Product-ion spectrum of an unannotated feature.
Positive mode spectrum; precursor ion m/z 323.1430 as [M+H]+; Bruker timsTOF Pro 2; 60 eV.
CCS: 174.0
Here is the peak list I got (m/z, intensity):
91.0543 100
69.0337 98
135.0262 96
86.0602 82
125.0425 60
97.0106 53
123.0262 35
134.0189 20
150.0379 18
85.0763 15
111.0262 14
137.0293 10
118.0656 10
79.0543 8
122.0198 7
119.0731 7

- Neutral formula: C16H22N2O3S
- Proposed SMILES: O=C(CCCNC(=O)C1CC1)NCC1OCCc2sccc21
